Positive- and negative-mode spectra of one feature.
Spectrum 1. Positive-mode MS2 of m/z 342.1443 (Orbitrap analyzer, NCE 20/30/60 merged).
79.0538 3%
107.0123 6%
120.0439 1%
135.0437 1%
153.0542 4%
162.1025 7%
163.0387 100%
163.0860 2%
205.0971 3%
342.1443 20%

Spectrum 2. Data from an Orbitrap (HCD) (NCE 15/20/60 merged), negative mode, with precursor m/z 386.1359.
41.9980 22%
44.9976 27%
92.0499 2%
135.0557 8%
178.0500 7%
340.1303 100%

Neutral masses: 341.1370 from 342.1443 as [M+H]+; 341.1377 from 386.1359 as [M+HCOO]-.
{"formula": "C18H19N3O4", "fragments": "from the [M+H]+ precursor, 205.0971 C11H13N2O2+, 163.0387 C9H7O3+, 162.1025 C9H12N3+, 107.0123 C6H3O2+", "smiles": "c1cc(C)ncc1C(=O)NCCNC(=O)c1ccc2c(c1)OCCO2", "name": "N-{2-[(2,3-dihydro-1,4-benzodioxin-6-ylcarbonyl)amino]ethyl}-6-methylpyridine-3-carboxamide"}
